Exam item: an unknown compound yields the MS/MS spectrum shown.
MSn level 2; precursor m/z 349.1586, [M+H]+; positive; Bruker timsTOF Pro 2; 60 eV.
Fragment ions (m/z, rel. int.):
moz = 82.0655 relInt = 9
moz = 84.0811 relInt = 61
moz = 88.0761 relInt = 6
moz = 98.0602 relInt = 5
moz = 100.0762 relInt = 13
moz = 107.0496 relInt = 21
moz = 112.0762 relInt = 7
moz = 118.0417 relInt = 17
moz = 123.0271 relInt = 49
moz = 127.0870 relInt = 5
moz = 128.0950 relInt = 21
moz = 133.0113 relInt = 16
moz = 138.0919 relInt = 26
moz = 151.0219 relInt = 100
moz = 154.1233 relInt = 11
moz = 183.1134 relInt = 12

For [M+H]+ the neutral molecule weighs 349.1586 - 1.0073 = 348.1513.
68 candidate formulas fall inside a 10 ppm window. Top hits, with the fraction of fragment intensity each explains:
C11H24N8OS2 -0.4 ppm, 93%
C18H24N2O3S +1.6 ppm, 100%
C15H25FN2O4S -1.7 ppm, 96%
C13H25ClN6OS +4.1 ppm, 93%
C12H25N6O2PS +4.6 ppm, 100%
Rather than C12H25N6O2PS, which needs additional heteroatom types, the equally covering C18H24N2O3S is selected (+1.6 ppm, RDBE 8).
Here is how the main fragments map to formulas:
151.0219 C8H7OS+, loss of C10H18N2O2
138.0919 C8H12NO+, loss of C10H13NO2S
128.0950 C6H12N2O+, loss of C12H13O2S
123.0271 C7H7S+, loss of C11H18N2O3
118.0417 C8H6O+, loss of C10H19N2O2S
107.0496 C7H7O+, loss of C11H18N2O2S
84.0811 C5H10N+, loss of C13H15NO3S
Cleavage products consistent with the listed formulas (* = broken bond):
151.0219 *C1CSc2ccccc2O1
123.0271 *CSc1ccccc1*
84.0811 *C1CN(*)CC1C
Confirmed: CC1CN(C(=O)C2CSc3ccccc3O2)CC1N1CCOCC1 (C18H24N2O3S).
